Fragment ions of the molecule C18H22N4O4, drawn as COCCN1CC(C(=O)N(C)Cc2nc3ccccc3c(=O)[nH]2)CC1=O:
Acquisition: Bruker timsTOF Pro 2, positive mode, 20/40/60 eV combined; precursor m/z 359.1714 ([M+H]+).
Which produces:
82.066	80
88.077	81
110.061	240
138.056	64
147.056	826
159.056	79
190.098	999
226.099	93
272.104	280
327.146	828
342.146	108
359.172	946
CCS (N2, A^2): 180.1
